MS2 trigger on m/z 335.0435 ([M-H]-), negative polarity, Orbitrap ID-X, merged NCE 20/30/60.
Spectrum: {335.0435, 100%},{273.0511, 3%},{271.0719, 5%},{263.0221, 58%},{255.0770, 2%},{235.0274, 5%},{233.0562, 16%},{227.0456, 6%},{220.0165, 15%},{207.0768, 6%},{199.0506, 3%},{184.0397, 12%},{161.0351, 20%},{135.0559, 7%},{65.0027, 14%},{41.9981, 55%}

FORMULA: C15H13ClN2O5
SMILES: O=C(O)CCNC(=O)c1ccc(NC(=O)c2ccc(Cl)o2)cc1
